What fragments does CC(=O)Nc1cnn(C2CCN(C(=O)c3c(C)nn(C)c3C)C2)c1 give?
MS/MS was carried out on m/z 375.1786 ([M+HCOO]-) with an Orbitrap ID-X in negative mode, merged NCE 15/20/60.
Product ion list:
# INTENSE (>30%)
44.9977 / 329.1730 [C16H21N6O2-]
# MODERATE (5-30%)
124.0508
# FAINT (<5%)
108.0197 [C4H2N3O-]
